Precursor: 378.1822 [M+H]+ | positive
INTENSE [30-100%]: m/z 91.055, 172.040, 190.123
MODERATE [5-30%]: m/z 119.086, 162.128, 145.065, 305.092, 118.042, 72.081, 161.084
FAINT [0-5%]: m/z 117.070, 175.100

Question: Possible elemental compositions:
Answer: C19H24FN3O4 (-0.4 ppm), C22H23N3O3 (+2.6 ppm), C20H20FN7 (-4.0 ppm), C15H20FN9O2 (+6.7 ppm), C14H30ClF2N3O2S (+9.0 ppm); 70 CHNOPSFCl formulas within 10 ppm
Question: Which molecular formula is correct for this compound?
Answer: C22H23N3O3
Question: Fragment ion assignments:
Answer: 305.092 C18H13N2O3+, 190.123 C12H16NO+, 172.040 C10H6NO2+, 162.128 C11H16N+, 161.084 C10H11NO+, 145.065 C10H9O+, 91.055 C7H7+, 72.081 C4H10N+
Question: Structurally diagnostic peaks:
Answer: 91.055 = benzyl/tropylium
Question: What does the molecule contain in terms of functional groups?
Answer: amide, benzene ring
Question: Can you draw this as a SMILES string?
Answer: CCN(CC)C(=O)c1ccc(CNC(=O)c2ccc(-c3cnco3)cc2)cc1
Question: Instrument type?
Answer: Bruker timsTOF Pro 2
Question: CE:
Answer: 40 eV
Question: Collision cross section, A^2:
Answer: 205.3
